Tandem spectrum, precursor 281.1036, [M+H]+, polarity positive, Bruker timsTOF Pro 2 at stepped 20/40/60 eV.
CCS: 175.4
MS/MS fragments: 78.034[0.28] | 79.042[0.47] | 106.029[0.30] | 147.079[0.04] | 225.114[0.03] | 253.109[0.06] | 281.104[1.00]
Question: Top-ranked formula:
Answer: C15H12N4O2
Question: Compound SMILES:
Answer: Cn1cnc(-c2cccc(OC(=O)c3ccncc3)c2)n1
Question: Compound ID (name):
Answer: 3-(1-methyl-1H-1,2,4-triazol-3-yl)phenyl pyridine-4-carboxylate
